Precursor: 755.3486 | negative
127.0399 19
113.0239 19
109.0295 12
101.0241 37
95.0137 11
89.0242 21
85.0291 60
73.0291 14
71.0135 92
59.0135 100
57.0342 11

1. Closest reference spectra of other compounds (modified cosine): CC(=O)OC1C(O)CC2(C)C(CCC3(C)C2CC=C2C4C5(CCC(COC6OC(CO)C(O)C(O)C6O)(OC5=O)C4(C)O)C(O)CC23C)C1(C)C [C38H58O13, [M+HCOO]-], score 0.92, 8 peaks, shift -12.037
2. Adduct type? [M+HCOO]-
3. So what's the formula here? C36H54O14
4. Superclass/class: Steroid lactones
5. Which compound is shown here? Boivinide A
6. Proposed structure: COC1C(O)C(OC2CCC3(C=O)C(CCC4C3CCC3(C)C(C5=CC(=O)OC5)CCC43O)C2)OC(C)C1OC1OC(CO)C(O)C(O)C1O
7. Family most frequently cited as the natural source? Apocynaceae
8. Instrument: Orbitrap ID-X
9. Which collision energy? NCE 60%
